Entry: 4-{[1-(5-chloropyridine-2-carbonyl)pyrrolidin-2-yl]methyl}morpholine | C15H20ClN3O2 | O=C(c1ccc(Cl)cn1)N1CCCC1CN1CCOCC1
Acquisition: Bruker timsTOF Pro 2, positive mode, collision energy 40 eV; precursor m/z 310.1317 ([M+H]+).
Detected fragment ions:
strong (>30%): 223.064 [C11H12ClN2O+] 139.990 [C6H3ClNO+] 111.995 [C5H3ClN+]
medium (5-30%): 169.017 [C7H6ClN2O+]
